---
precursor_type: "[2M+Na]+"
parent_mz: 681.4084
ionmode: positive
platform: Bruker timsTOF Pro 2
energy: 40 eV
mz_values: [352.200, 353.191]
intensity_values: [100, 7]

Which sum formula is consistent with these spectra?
C19H27N3O2
Peak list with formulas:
352.200 C19H27N3NaO2+
